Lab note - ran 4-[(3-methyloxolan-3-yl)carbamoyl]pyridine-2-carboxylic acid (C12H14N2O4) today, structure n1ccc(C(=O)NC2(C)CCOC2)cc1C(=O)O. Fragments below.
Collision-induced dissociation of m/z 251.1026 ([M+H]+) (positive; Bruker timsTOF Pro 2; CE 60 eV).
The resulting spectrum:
minor (below 5%) at m/z 93.0452 [C5H5N2+] 117.0579.
intermediate (5-30%) at m/z 69.0344 [C4H5O+] 76.0190 [C5H2N+] 83.0500 [C5H7O+] 121.0404 [C6H5N2O+].
dominant (above 30% of base peak) at m/z 78.0346 [C5H4N+] 84.0577 [C5H8O+].
